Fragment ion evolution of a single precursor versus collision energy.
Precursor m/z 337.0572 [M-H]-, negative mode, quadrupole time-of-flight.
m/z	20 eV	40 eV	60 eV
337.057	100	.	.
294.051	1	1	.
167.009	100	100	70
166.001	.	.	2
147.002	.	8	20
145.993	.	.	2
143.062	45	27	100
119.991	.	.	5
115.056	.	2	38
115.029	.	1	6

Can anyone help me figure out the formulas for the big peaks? 167.009 C7H4FN2S-; 147.002 C7H3N2S-. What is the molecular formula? C17H11FN4OS. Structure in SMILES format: O=C(Nc1nc2ccc(F)cc2s1)c1c[nH]nc1-c1ccccc1.
